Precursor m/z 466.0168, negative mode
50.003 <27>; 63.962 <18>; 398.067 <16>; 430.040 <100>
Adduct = [M+Cl]-
Formula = C17H19Cl2N3O4S
Fragments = 430.040 C17H18Cl2N3O4S-; 63.962 O2S-
Smiles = Clc1cnn(-c2ccc(S(=O)(=O)NC3CCC(CO)CC3)cc2)c(=O)c1Cl
Instrument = Orbitrap ID-X, MSn scans merged into one pseudo-MS2
Collision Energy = merged NCE 15/20/40/60
